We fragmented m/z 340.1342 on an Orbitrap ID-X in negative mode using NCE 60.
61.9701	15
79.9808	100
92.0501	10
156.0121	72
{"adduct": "[M-H]-", "formula": "C15H23N3O4S", "rdbe": "6", "class": "Benzene and substituted derivatives / Benzenesulfonamides", "smiles": "CCN1CCCC1CNC(=O)c1cc(S(N)(=O)=O)ccc1OC", "name": "Levosulpiride"}
